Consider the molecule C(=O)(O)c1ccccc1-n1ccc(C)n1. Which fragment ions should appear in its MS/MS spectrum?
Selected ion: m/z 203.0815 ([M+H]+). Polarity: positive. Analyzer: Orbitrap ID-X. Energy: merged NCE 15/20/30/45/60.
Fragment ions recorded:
Large: 185.0706 [C11H9N2O+]
Medium: 89.0382 [C7H5+] 116.0492 130.0649 203.0813 [C11H11N2O2+]
Small: 42.0336 103.0539 140.0492 [C10H6N+]
